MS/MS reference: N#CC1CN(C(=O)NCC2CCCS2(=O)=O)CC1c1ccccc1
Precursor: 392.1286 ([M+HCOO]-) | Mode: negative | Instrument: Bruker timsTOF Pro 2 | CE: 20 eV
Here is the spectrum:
**big peaks (>30%)** 142.067 [C10H8N-],203.053,346.124 [C17H20N3O3S-]
**mid-size peaks (5-30%)** 171.093 [C11H11N2-],174.021,174.024 [C6H8NO3S-],203.049 [C7H11N2O3S-],203.062
CCS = 193.2
